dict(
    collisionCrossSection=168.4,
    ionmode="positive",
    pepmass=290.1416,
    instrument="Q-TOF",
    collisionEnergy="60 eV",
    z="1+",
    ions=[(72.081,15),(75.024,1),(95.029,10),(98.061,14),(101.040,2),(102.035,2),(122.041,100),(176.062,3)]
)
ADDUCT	[M+H]+
FORMULA	C14H16FN5O
SMILES	O=C(NCc1nc(-c2ccc(F)cc2)n[nH]1)N1CCCC1
NAME	N-{[3-(4-fluorophenyl)-1H-1,2,4-triazol-5-yl]methyl}pyrrolidine-1-carboxamide
